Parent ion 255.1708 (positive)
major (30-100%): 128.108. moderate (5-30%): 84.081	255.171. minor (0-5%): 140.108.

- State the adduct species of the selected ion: [M+H]+
- Candidate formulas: C13H22N2O3 (+1.9 ppm), C8H23ClN6O (+5.3 ppm), C11H19FN6 (-7.9 ppm), C13H25ClF2 (+8.8 ppm), C13H22F4 (-8.8 ppm); 8 CHNOPSFCl formulas within 10 ppm
- Determine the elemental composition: C13H22N2O3
- Peak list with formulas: 128.108 C7H14NO+, 84.081 C5H10N+
- Name: 2-methyl-2-(morpholin-4-yl)-N-[(1R,5S,6R)-3-oxabicyclo[3.1.0]hexan-6-yl]propanamide
- Annotation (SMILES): C1(NC(=O)C(C)(C)N2CCOCC2)C2COCC21
- Which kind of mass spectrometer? Bruker timsTOF Pro 2
- Collision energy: stepped 20/40/60 eV
- CCS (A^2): 162.8
